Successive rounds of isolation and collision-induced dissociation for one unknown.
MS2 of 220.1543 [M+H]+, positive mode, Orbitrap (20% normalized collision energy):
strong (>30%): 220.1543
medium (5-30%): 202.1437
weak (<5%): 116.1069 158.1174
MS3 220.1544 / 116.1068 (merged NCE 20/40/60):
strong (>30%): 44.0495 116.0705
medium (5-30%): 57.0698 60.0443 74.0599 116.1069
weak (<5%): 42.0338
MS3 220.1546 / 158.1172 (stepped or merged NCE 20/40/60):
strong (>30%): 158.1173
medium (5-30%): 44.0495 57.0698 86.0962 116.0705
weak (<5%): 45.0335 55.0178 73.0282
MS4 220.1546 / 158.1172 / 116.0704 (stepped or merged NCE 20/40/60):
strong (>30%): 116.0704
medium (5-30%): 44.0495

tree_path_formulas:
C10H22NO4+, minus C4H8O3 gives C6H14NO+
C10H22NO4+, minus C2H6O2 gives C8H16NO2+, minus C3H6 gives C5H10NO2+
formula: C10H21NO4
smiles: CCCCN1CC(O)C(O)C(O)C1CO
name: Miglustat
